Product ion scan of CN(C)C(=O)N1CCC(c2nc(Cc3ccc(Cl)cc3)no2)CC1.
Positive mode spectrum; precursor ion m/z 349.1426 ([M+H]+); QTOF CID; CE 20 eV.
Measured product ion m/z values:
72.0445 (9, C3H6NO+), 112.0762 (5, C6H10NO+), 125.0155 (9, C7H6Cl+), 193.0168 (2, C9H6ClN2O+), 304.0854 (100, C15H15ClN3O2+), 349.1439 (26, C17H22ClN4O2+)
